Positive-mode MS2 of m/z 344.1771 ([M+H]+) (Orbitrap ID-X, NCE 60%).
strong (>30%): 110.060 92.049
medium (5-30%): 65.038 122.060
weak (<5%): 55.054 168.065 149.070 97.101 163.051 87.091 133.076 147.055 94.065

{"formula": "C19H22FN3O2", "smiles": "COc1cc(C)cnc1C(=O)N1CCN(c2cccc(F)c2)CC1C"}
